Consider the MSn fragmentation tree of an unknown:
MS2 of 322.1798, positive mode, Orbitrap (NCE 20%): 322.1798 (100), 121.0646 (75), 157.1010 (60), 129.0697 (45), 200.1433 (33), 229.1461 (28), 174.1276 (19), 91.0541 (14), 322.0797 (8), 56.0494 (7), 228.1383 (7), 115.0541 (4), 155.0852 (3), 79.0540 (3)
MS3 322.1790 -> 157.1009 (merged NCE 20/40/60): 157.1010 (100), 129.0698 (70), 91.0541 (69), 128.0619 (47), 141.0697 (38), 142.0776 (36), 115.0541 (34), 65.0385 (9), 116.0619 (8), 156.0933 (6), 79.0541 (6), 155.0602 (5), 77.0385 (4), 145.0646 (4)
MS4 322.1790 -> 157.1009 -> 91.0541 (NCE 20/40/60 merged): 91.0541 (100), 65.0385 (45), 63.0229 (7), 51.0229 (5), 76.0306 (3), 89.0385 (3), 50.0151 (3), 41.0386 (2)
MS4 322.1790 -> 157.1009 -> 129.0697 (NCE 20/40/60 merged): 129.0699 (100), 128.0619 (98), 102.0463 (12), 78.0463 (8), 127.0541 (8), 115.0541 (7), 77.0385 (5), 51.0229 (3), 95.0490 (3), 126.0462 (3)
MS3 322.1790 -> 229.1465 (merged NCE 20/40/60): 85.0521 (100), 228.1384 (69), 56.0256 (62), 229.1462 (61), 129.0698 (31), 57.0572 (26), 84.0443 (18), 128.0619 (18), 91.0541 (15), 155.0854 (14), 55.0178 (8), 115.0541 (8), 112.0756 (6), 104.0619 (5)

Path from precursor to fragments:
C21H24NO2+ -(C9H11NO2)-> C12H13+ -(C5H6)-> C7H7+
C21H24NO2+ -(C9H11NO2)-> C12H13+ -(C2H4)-> C10H9+
C21H24NO2+ -(C6H5O)-> C15H19NO+
Fragmented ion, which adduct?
[M+H]+
Suggest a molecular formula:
C21H23NO2
Structure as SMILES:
CC(Oc1ccccc1)C(=O)N1CC2(CC(c3ccccc3)C2)C1
